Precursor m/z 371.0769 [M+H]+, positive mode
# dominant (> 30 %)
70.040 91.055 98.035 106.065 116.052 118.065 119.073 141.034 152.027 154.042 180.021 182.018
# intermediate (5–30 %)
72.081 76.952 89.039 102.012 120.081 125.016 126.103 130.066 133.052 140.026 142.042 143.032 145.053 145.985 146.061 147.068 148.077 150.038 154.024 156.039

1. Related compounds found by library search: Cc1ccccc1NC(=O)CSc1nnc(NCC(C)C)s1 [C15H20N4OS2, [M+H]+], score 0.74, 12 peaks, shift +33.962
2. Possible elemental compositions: C15H19ClN4OS2 (+2.0 ppm), C17H11FN4O5 (-4.7 ppm), C17H20Cl2N2OS (+6.2 ppm); 165 CHNOPSFCl formulas within 10 ppm
3. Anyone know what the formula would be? C15H19ClN4OS2
4. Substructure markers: 125.016 = chlorobenzyl
5. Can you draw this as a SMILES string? Cc1ccc(NC(=O)CSc2nnc(NCC(C)C)s2)c(Cl)c1
6. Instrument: Bruker timsTOF Pro 2
7. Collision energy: 60 eV
8. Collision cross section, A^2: 194.2
